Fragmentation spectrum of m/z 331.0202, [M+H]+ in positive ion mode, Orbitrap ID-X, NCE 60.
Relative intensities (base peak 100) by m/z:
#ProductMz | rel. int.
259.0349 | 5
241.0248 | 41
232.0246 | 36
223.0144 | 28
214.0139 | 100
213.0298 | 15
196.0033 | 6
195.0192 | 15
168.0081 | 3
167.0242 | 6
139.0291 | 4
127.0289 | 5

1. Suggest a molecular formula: C14H6N2O8
2. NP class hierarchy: Alkaloids > Nicotinic acid alkaloids > Pyridine alkaloids
3. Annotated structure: O=C(O)c1cc(C(=O)O)c2c(n1)C(=O)C(=O)c1cc(C(=O)O)[nH]c1-2
4. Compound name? pyrroloquinoline quinone
